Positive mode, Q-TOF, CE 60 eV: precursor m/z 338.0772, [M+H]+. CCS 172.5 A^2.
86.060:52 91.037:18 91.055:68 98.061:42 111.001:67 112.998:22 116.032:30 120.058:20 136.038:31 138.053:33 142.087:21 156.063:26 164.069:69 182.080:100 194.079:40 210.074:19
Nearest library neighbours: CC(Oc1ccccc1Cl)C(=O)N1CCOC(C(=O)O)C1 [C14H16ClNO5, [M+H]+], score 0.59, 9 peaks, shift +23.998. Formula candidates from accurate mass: C23H9F2N (-1.1 ppm), C14H15ClF3NO3 (+2.0 ppm), C11H17Cl2N5O3 (-2.7 ppm), C10H8FN9O4 (+4.7 ppm); 96 CHNOPSFCl formulas within 10 ppm. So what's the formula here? C14H15ClF3NO3. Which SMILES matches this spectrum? CC(Oc1cccc(Cl)c1)C(=O)N1CCC(O)(C(F)(F)F)C1.
